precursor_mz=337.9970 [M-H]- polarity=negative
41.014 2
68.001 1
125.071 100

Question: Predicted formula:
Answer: C13H14BrN3OS
Question: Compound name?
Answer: N-[3-(4-bromophenyl)-1,2,4-thiadiazol-5-yl]-3-methylbutanamide
Question: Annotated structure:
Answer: CC(C)CC(=O)Nc1nc(-c2ccc(Br)cc2)ns1
Question: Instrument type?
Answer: Orbitrap ID-X
Question: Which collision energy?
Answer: 45% (normalized)
